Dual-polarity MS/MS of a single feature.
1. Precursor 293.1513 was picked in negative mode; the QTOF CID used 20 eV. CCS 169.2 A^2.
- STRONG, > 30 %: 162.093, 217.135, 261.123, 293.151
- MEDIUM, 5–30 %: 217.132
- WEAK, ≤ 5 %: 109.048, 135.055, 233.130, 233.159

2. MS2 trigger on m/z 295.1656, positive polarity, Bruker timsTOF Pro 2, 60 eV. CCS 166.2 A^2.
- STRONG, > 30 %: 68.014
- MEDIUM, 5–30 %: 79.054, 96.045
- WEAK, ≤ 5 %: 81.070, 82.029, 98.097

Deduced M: 294.1586 from 293.1513 as [M-H]-, 294.1583 from 295.1656 as [M+H]+.
1. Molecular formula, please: C15H22N2O4
2. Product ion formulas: from the [M+H]+ precursor, 98.097 C6H12N+, 96.045 C5H6NO+, 81.070 C6H9+, 79.054 C6H7+, 68.014 C3H2NO+
3. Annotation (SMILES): CCc1noc(C)c1C(=O)NC1(C(=O)OC)CCCCC1
